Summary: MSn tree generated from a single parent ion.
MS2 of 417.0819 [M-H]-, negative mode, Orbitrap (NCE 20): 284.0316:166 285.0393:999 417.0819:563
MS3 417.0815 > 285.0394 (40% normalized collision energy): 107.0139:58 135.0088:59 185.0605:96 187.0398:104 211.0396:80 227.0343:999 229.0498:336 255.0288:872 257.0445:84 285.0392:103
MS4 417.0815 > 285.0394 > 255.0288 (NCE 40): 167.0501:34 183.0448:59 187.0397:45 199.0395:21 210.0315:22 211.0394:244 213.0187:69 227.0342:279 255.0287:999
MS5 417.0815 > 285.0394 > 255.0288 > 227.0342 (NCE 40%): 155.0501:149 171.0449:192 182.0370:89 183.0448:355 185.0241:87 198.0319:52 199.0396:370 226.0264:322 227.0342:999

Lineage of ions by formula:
C20H17O10- -(C5H8O4)-> C15H9O6- -(CH2O)-> C14H7O5- -(CO)-> C13H7O4-
Formula: C20H18O10
Smiles: c1c(O)cc2oc(-c3ccc(O)cc3)c(OC3OC(CO)C(O)C3O)c(=O)c2c1O
Name: Juglanin
Reported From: Rosa gallica, Polygonum aviculare, Phlebodium decumanum, Rosa rugosa and 23 more
